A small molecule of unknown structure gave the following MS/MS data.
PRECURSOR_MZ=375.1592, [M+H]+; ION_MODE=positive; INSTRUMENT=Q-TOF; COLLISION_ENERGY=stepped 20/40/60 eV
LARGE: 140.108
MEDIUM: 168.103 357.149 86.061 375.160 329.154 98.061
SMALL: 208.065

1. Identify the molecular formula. C19H23ClN4O2
2. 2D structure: Cc1cc(NC(=O)C(C(C)C)N2CCCC2=O)nn1-c1ccccc1Cl
